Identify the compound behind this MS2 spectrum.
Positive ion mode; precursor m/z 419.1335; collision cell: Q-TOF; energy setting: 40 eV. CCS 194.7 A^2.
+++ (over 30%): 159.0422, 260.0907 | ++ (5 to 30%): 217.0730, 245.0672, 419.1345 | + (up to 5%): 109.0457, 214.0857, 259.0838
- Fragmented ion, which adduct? [M+H]+
- Empirical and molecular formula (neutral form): C20H17F3N4O3
- Candidate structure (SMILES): c1(OC)cc2c(cc1OC)c1nc(C)nn1c(=O)n2Cc1cccc(C(F)(F)F)c1
